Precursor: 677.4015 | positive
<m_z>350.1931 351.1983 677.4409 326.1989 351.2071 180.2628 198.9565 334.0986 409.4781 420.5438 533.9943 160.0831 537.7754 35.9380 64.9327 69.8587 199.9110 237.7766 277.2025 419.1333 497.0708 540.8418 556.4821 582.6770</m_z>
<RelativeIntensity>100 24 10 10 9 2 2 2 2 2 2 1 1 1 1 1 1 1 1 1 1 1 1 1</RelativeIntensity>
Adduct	[2M+Na]+
Neutral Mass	327.2059
Formula	C18H25N5O
Fragments	350.1931 C18H25N5NaO+, 326.1989 C18H24N5O+
Smiles	Cc1cc(CNC(=O)NCC2CN(C)CC2c2ccccc2)[nH]n1
Instrument	Bruker timsTOF Pro 2
Collision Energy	20 eV
Ccs	253.7
